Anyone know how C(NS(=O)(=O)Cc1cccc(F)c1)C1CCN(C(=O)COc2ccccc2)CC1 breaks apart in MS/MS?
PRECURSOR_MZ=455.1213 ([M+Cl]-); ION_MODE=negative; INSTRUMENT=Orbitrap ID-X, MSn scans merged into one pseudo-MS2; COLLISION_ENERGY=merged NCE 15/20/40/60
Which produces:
47.9674:37 63.9622:465 64.9700:514 91.9809:267 93.0344:155 109.0460:30 111.0927:317 175.0543:912 176.0625:25 188.0185:77 285.1076:158 419.1443:999
